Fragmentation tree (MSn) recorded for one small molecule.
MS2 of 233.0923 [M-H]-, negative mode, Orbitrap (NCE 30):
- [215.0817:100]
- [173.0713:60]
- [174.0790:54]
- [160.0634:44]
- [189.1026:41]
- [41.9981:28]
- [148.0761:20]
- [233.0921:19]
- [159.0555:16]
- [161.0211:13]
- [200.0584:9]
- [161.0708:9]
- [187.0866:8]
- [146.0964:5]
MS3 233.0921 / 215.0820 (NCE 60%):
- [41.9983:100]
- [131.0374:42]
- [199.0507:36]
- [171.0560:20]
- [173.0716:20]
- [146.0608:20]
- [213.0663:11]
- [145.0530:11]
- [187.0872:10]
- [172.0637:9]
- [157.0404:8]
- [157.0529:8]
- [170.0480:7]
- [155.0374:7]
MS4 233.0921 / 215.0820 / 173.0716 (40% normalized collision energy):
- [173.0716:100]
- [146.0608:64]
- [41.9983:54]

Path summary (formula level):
C12H13N2O3-, minus H2O gives C12H11N2O2-, minus C2H2O gives C10H9N2O-
FORMULA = C12H14N2O3
SMILES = Cc1nc2onc(C)c2c(C)c1CCC(=O)O
